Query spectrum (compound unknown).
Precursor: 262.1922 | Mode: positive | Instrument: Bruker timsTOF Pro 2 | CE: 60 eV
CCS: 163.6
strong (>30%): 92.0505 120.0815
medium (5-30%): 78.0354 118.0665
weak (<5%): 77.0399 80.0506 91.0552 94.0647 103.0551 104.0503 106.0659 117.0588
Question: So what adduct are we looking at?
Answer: [M+H]+
Question: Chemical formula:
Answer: C15H23N3O
Question: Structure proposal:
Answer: CC1CN(C(=O)CCCc2ccccn2)CC(C)N1
